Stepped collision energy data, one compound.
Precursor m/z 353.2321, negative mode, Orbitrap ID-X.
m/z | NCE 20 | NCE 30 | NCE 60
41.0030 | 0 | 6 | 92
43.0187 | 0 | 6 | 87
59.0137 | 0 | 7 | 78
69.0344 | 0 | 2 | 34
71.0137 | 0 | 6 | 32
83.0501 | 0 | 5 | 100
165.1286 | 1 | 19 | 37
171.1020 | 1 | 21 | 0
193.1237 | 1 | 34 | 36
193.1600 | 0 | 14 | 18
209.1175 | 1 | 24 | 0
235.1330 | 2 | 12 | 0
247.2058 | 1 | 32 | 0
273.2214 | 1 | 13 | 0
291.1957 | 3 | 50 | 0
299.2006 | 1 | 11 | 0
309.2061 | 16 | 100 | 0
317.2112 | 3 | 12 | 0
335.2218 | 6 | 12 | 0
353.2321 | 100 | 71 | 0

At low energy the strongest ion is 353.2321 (C20H33O5-), but at high energy 83.0501 (C5H7O-) outgrows it.
- Adduct: [M-H]-
- Formula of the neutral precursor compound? C20H34O5
- Record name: (Z)-7-[(1R,3R,5S)-3,5-dihydroxy-2-[(E,3S)-3-hydroxyoct-1-enyl]cyclopentyl]hept-5-enoic acid
- Identify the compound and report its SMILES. CCCCCC(O)C=CC1C(O)CC(O)C1CC=CCCCC(=O)O
